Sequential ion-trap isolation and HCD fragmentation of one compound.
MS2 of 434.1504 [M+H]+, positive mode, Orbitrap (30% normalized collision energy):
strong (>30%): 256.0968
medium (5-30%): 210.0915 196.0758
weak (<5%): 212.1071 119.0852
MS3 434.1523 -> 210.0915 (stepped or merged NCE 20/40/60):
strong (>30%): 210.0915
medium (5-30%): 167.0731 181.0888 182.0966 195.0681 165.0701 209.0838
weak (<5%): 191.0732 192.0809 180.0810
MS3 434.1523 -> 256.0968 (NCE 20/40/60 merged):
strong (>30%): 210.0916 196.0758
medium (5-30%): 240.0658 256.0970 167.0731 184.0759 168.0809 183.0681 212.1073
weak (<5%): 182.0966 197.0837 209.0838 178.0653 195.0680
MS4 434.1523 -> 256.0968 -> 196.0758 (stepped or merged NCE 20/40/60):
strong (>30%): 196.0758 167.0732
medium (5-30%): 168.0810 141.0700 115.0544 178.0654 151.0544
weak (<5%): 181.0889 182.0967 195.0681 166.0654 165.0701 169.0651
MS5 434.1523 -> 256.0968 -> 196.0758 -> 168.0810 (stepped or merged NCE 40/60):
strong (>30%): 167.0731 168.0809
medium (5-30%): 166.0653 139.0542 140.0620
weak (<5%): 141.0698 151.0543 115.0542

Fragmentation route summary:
C26H25ClNO3+ -(C12H13ClO2)-> C14H12NO+
C26H25ClNO3+ -(C11H11Cl)-> C15H14NO3+ -(C2H4O2)-> C13H10NO+ -(CO)-> C12H10N+
- Formula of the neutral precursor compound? C26H24ClNO3
- Give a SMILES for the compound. c1cc2ncc(C=CC(=O)O)c(C3CC3)c2cc1OC(C)c1c(Cl)cccc1C1CC1
